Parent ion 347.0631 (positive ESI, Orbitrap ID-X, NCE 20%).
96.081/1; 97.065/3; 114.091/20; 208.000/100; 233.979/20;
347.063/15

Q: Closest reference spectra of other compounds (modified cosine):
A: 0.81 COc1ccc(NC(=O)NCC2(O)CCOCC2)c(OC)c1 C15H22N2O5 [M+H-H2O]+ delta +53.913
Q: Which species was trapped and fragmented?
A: [M+H]+
Q: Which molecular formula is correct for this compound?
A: C15H14N4O2S2
Q: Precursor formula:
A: C15H15N4O2S2+
Q: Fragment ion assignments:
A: 233.979 C9H4N3OS2+; 208.000 C8H6N3S2+; 114.091 C6H12NO+
Q: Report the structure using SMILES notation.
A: C=CC1OCCC1NC(=O)Nc1nc2ccc3scnc3c2s1
